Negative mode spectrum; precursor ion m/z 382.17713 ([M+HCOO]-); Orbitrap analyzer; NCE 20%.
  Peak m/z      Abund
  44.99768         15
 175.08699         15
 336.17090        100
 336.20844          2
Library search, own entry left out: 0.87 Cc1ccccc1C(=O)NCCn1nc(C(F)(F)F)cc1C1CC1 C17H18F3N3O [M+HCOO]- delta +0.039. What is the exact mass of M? 337.1790. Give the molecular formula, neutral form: C20H23N3O2. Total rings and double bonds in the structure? 11. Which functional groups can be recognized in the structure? lactam, urea, benzene ring. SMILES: CCN1C(=O)Cc2cc(NC(=O)NCCCc3ccccc3)ccc21.
